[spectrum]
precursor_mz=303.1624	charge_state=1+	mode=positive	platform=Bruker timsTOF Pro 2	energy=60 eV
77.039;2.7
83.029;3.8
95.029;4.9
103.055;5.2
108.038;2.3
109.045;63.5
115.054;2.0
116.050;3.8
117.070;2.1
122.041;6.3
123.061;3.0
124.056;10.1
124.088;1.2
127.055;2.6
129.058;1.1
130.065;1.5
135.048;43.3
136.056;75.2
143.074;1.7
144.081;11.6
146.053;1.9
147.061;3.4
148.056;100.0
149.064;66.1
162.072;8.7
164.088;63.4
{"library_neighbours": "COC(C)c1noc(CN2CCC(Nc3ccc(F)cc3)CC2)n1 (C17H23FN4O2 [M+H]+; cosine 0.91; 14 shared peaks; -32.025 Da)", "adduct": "[M+H]+", "formula": "C16H19FN4O", "fragments": "164.088 C10H11FN+, 149.064 C9H8FN+, 148.056 C9H7FN+, 136.056 C8H7FN+, 109.045 C7H6F+", "name": "N-(1,3-dimethyl-1H-pyrazol-5-yl)-2-(6-fluoro-1,2,3,4-tetrahydroquinolin-1-yl)acetamide", "smiles": "Cc1cc(NC(=O)CN2CCCc3cc(F)ccc32)n(C)n1"}
